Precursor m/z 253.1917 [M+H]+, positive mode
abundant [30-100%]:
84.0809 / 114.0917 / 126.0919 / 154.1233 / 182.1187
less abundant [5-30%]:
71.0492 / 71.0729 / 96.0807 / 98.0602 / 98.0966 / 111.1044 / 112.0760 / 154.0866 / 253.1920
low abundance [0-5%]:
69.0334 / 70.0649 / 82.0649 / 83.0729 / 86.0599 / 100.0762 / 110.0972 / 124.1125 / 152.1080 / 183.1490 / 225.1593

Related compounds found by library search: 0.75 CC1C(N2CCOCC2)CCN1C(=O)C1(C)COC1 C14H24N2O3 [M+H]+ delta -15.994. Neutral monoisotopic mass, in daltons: 252.1838. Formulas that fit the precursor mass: C7H24N8S (-0.2 ppm), C11H25FN2O3 (-2.0 ppm), C14H24N2O2 (+2.6 ppm); 5 CHNOPSFCl formulas within 10 ppm. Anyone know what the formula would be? C14H24N2O2. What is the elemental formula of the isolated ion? C14H25N2O2+. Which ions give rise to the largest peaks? 154.1233 C9H16NO+; 126.0919 C7H12NO+; 84.0809 C5H10N+. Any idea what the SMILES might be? O=C(NCC1CC1)C1CCCN(C2CCOC2)C1. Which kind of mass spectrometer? Bruker timsTOF Pro 2. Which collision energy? 40 eV. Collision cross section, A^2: 161.3.
